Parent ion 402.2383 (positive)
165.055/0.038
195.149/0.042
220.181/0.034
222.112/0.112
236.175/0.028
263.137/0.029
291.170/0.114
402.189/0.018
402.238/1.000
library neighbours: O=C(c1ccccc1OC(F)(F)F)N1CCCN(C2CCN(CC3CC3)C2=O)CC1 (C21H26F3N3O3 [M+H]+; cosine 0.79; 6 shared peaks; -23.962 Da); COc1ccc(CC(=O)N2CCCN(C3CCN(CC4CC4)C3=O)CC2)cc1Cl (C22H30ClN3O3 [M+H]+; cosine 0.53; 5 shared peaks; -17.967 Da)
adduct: [M+H]+
neutral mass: 401.2315
candidate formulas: C22H31N3O4 (-1.1 ppm), C15H37ClN5O3P (-3.1 ppm), C15H36N3O7P (+4.8 ppm); 28 CHNOPSFCl formulas within 5 ppm
formula: C22H31N3O4
rdbe: 9
smiles: COc1cc(OC)cc(C(=O)N2CCCN(C3CCN(CC4CC4)C3=O)CC2)c1
name: 1-(CYCLOPROPYLMETHYL)-3-[4-(3,5-DIMETHOXYBENZOYL)-1,4-DIAZEPAN-1-YL]PYRROLIDIN-2-ONE
instrument: Orbitrap ID-X
collision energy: 20% (normalized)
